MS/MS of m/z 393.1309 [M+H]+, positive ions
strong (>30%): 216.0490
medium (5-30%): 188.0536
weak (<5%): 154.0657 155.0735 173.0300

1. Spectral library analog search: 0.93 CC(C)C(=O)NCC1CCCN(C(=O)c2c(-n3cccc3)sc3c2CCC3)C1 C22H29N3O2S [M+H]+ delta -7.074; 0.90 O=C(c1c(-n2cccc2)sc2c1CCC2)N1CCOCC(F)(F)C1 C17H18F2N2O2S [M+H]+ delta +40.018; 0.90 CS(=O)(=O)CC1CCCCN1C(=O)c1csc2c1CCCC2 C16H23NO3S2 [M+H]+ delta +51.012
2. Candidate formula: C19H24N2O3S2
3. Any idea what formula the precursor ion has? C19H25N2O3S2+
4. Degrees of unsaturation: 9
5. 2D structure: c1(C(=O)N2CCC(C)(C)S(=O)(=O)CC2)c(-n2cccc2)sc2c1CCC2
6. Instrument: Bruker timsTOF Pro 2
7. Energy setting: 40 eV
8. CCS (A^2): 183.8
